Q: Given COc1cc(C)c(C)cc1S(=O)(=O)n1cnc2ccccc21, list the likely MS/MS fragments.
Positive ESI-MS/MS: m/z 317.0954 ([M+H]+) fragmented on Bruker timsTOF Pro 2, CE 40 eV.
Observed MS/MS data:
strong (>30%): 105.0704
medium (5-30%): 77.0390 79.0547 91.0546 103.0548 107.0861 120.0575 123.0808
